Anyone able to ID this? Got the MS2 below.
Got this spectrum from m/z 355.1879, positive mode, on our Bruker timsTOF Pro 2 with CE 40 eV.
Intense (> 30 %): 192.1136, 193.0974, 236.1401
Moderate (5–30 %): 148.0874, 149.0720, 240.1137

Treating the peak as [M+H]+ leaves a neutral of 355.1879 - 1.0073 = 354.1806 Da.
Formula: C18H22N6O2, +0.6 ppm, RDBE 11 (one of 51 candidates at 10 ppm).
Can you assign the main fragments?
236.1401 C12H18N3O2+, loss of C6H5N3
193.0974 C10H13N2O2+, loss of C8H10N4
192.1136 C10H14N3O+, loss of C8H9N3O
149.0720 C8H9N2O+, loss of C10H14N4O
148.0874 C8H10N3+, loss of C10H13N3O2
Substructure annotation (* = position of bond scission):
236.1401 *CCNC(=O)c1nn(C)c2c1CC(C)OC2C
193.0974 *C(=O)c1nn(C)c2c1CC(C)OC2C
148.0874 *CCn1nnc2ccccc21
Match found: C18H22N6O2 / CC1Cc2c(C(=O)NCCn3nnc4ccccc43)nn(C)c2C(C)O1
